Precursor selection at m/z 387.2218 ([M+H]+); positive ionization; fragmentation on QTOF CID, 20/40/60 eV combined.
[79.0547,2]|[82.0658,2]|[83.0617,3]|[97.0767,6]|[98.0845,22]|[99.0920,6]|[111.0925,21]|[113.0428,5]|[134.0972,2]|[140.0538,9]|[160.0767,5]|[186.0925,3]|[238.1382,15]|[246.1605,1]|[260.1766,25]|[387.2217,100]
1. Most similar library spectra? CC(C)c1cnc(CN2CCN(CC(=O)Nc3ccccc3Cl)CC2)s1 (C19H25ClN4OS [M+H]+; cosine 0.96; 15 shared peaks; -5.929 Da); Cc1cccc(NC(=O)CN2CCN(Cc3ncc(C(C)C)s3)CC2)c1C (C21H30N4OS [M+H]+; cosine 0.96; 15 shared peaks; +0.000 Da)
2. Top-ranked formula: C21H30N4OS
3. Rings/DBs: 9
4. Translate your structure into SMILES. CCc1ccccc1NC(=O)CN1CCN(Cc2ncc(C(C)C)s2)CC1
